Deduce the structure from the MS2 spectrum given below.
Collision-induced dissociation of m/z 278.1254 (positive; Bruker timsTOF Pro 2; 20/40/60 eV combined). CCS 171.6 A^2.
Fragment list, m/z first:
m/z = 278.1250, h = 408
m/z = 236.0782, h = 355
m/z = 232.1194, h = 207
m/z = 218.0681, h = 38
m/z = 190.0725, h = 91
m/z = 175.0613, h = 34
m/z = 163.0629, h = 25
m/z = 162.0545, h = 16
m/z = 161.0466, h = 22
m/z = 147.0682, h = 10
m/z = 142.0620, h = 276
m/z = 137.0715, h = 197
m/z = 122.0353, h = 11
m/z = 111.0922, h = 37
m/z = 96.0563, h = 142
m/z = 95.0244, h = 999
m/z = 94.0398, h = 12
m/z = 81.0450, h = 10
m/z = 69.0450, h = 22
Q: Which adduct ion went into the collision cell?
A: [M+H]+
Q: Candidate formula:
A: C12H15N5O3
Q: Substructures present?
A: carboxylic acid, amide, pyrazole
Q: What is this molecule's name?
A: 2-[4-(1-propyl-1H-pyrazole-5-amido)-1H-pyrazol-1-yl]acetic acid
Q: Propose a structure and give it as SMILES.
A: CCCn1nccc1C(=O)Nc1cnn(CC(=O)O)c1
